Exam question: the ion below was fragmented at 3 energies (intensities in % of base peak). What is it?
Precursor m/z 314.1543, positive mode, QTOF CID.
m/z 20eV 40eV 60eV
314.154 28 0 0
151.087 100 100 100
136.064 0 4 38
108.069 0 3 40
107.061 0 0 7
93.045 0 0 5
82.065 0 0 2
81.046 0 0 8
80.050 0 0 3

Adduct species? [M+H]+. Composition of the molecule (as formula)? C14H23N3O3S. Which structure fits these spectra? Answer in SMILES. N1(C(=O)c2cc(C(C)C)n(C)n2)CCS(=O)(=O)C(C)(C)C1.
